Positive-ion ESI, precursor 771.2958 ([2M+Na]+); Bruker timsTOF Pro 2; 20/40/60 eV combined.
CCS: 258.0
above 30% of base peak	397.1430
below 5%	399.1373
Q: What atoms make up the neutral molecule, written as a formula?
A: C17H22N6O2S
